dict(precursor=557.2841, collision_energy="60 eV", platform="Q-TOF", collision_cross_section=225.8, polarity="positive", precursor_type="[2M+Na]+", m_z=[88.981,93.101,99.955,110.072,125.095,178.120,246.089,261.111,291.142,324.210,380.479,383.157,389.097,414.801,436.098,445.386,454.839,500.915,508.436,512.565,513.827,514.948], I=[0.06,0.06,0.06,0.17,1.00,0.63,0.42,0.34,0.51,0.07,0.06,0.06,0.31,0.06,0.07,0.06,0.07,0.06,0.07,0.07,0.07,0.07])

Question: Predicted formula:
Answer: C14H21NO4
Question: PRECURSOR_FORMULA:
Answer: C28H42N2NaO8+
Question: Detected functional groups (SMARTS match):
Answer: carboxylic acid; amide
Question: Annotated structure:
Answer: CCOC1CC(NC(=O)C2CC2C(=O)O)C12CCC2
